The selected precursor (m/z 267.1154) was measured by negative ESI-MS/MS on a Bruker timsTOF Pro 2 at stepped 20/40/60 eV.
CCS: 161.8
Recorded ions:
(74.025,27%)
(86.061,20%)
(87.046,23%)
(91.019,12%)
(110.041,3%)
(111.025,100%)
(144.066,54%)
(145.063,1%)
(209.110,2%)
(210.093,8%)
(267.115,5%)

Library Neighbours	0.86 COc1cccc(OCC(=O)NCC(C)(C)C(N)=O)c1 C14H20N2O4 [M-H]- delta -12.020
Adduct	[M-H]-
Candidate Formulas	C13H17FN2O3 (+1.3 ppm), C10H18F2N2O4 (-2.9 ppm), C9H16N8S (+3.0 ppm), C16H16N2O2 (+5.6 ppm), C11H14F2N6 (-7.9 ppm); 20 CHNOPSFCl formulas within 10 ppm
Formula	C13H17FN2O3
Smiles	CC(C)(CNC(=O)COc1cccc(F)c1)C(N)=O
